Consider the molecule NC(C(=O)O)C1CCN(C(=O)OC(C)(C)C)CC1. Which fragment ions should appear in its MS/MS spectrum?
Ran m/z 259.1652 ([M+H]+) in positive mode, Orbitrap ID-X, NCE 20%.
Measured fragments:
96.081:10 113.107:88 141.102:17 142.086:8 159.113:19 185.092:69 203.103:100
